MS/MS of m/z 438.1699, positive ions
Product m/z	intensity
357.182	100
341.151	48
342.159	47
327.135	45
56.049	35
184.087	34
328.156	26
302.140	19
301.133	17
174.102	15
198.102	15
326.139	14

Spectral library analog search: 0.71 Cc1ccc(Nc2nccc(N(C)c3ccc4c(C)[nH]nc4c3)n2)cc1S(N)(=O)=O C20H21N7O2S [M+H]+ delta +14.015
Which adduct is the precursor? [M+H]+
What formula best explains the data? C21H23N7O2S
Exercise: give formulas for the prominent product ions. 357.182 C21H21N6+, 342.159 C20H18N6+, 341.151 C20H17N6+, 328.156 C20H18N5+, 174.102 C10H12N3+
Identify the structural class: Organonitrogen compounds / Amines
Assigned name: Pazopanib
What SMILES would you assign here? Cc1ccc(Nc2nccc(N(C)c3ccc4c(C)n(C)nc4c3)n2)cc1S(N)(=O)=O
Instrument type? Orbitrap ID-X
Collision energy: NCE 60%
